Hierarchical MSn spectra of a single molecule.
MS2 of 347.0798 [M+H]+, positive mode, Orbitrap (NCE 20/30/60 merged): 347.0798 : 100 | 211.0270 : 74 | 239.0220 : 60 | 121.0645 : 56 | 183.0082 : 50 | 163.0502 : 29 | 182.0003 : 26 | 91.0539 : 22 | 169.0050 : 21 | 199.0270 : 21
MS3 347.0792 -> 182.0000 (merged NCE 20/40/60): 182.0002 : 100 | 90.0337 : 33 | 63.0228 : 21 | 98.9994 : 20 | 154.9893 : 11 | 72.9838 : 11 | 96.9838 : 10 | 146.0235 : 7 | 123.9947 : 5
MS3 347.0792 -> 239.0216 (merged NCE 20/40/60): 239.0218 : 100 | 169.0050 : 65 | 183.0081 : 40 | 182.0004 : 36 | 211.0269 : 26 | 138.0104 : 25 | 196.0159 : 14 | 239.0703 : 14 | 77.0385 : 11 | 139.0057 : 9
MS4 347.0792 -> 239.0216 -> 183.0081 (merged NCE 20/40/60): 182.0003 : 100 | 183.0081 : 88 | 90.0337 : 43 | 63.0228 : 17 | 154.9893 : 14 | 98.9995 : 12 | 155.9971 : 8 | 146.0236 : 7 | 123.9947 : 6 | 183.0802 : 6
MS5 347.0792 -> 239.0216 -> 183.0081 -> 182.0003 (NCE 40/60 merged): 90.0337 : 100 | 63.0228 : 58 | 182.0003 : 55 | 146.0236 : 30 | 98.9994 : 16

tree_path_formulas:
C17H16ClN2O4+ -(C9H11NO2)-> C8H5ClNO2+
C17H16ClN2O4+ -(C7H8O)-> C10H8ClN2O3+ -(C2H2NO)-> C8H6ClNO2+ -(H)-> C8H5ClNO2+
Which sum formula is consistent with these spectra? C17H15ClN2O4
Output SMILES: Cc1ccc(OCC(=O)NN=Cc2cc3c(cc2Cl)OCO3)cc1
Record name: N'-[(6-chloro-1,3-benzodioxol-5-yl)methylene]-2-(4-methylphenoxy)acetohydrazide
